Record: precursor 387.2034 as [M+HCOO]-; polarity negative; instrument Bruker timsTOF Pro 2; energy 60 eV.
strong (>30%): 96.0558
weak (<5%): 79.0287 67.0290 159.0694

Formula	C19H26N4O2
Fragments	96.0558 C4H6N3-
Smiles	O=C(NCc1nccn1CCc1ccccc1)NC1CCCCC1O
